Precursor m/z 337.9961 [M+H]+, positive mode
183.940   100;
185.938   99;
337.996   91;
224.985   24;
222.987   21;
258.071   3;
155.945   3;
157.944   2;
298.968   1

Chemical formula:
C13H12BrN3OS
What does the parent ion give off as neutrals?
BrH (hydrogen bromide) to 258.071
Structure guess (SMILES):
Cc1csc(N(C(=O)c2cncc(Br)c2)C2CC2)n1
MS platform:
Bruker timsTOF Pro 2
CE:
20 eV
CCS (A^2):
166.3
